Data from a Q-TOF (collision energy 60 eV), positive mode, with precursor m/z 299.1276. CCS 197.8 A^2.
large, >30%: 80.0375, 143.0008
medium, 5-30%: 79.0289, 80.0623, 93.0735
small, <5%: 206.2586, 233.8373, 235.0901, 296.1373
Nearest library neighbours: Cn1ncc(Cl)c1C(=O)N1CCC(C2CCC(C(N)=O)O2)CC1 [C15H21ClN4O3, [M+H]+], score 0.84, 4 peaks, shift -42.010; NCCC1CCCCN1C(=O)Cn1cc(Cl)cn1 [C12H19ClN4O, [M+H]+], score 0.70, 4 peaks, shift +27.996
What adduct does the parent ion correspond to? [M+H]+
Give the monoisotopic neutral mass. 298.1197
What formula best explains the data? C13H19ClN4O2
Which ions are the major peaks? 143.0008 C5H4ClN2O+; 80.0623 C6H8+; 80.0375 C4H4N2+; 79.0289 C4H3N2+
Name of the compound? 4-chloro-1-methyl-N-{[(1r,4r)-4-carbamoylcyclohexyl]methyl}-1H-pyrazole-5-carboxamide
Proposed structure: Cn1ncc(Cl)c1C(=O)NCC1CCC(C(N)=O)CC1
